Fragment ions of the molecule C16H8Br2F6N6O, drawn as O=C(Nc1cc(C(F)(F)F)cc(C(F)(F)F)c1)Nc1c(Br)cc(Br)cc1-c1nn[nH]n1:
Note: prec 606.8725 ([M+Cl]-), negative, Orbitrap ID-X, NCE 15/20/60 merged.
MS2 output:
315.882:100(C7H4Br2N5-) 78.918:90(Br-) 570.894:5(C16H7Br2F6N6O-)
